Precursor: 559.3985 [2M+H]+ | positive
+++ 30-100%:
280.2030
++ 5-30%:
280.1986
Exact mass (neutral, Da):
279.1947
Proposed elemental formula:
C15H25N3O2
Instrument:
Bruker timsTOF Pro 2
CE:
20 eV
Collision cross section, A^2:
235.6
